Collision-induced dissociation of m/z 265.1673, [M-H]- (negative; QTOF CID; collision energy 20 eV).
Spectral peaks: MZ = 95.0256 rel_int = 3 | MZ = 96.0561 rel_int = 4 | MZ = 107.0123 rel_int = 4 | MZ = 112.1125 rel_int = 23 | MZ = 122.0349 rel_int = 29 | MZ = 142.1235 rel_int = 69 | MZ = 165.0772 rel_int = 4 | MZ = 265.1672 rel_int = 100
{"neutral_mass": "266.1743", "fragments": "165.0772 C7H9N4O-, 142.1235 C8H16NO-, 122.0349 C5H4N3O-, 112.1125 C7H14N-, 96.0561 C4H6N3-", "formula": "C13H22N4O2", "groups": "urea; morpholine; pyrazole", "smiles": "CC(C)CC1COCCN1C(=O)Nc1cnn(C)c1"}
